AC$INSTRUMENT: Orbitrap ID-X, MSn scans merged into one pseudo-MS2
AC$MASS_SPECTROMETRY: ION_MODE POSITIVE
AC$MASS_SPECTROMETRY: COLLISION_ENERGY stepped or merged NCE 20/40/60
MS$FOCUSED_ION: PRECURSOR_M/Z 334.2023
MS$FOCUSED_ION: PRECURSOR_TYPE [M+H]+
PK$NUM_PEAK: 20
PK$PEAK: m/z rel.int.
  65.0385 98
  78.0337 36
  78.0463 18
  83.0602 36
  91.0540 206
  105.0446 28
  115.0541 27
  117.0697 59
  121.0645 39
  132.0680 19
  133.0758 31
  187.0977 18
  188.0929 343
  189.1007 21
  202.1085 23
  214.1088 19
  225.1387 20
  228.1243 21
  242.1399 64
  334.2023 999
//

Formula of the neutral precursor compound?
C20H23N5
Which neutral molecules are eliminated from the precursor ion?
C7H8 (toluene) to 242.1399
Which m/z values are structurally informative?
91.0540 = benzyl/tropylium
List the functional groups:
benzene ring; piperidine; pyrazole; pyrimidine
SMILES:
Cc1cnn(-c2cc(N3CCC(Cc4ccccc4)CC3)ncn2)c1
